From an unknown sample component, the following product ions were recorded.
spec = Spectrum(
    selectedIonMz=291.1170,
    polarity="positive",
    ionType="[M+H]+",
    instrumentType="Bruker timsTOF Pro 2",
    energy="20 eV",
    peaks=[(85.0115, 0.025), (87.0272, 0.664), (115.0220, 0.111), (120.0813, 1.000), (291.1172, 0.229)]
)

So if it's [M+H]+, the molecule itself is 291.1170 - 1.0073 = 290.1097 Da.
formula_candidates=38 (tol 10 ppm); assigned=C15H18N2O2S; error=+2.8 ppm; rdbe=8
Reading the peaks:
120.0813 C8H10N+, loss of C7H9NO2S
115.0220 C5H7OS+, loss of C10H12N2O
87.0272 C4H7S+, loss of C11H12N2O2
The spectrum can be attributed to 1-methyl-4-[1-(methylsulfanyl)cyclopropanecarbonyl]-2,3,4,5-tetrahydro-1H-1,4-benzodiazepin-2-one, C15H18N2O2S, CSC1(C(=O)N2CC(=O)N(C)c3ccccc3C2)CC1.
